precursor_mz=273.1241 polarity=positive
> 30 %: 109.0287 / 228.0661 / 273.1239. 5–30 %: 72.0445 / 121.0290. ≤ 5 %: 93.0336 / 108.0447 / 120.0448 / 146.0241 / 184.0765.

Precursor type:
[M+H]+
Monoisotopic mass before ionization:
272.1161
What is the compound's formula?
C15H16N2O3
Interpreted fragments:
228.0661 C13H10NO3+; 184.0765 C12H10NO+; 109.0287 C6H5O2+; 93.0336 C6H5O+; 72.0445 C3H6NO+
Note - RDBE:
9
Structure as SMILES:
Cc1ccc(C(=O)Nc2ccc(C(=O)N(C)C)cc2)o1
Which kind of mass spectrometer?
Bruker timsTOF Pro 2
Which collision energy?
20/40/60 eV combined
Collision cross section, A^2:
168.7
